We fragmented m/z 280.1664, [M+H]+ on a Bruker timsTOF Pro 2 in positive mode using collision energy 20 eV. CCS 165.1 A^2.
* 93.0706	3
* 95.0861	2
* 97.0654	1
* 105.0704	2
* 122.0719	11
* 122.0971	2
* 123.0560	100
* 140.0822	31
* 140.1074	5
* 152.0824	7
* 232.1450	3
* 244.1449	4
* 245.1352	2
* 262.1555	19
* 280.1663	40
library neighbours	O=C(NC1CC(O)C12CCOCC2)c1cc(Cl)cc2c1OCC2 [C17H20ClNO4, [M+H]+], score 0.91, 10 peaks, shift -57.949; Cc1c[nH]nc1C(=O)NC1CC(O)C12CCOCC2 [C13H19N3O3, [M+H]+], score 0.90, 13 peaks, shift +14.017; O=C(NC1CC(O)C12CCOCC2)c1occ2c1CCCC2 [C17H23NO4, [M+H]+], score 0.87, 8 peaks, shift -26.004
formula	C14H21N3O3
precursor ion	C14H22N3O3+
neutral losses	H2O (water) to 262.1555
groups	amide; alcohol; pyrazole
smiles	Cc1[nH]nc(C(=O)NC2CC(O)C23CCOCC3)c1C
